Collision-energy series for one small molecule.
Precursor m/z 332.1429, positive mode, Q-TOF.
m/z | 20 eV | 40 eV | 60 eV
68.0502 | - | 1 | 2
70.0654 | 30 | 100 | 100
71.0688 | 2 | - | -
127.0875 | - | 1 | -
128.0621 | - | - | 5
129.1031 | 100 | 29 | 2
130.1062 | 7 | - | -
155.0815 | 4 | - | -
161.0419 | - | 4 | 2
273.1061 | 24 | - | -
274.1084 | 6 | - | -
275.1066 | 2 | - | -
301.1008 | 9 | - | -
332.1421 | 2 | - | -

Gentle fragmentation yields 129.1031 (C6H13N2O+) as the main ion, while stronger fragmentation makes 70.0654 (C4H8N+) the main ion.
adduct: [M+H]+
formula: C17H21N3O2S
smiles: CNC(=O)C1CCCN1C(=O)NCCc1csc2ccccc12
name: N1-[2-(1-benzothiophen-3-yl)ethyl]-N2-methylpyrrolidine-1,2-dicarboxamide
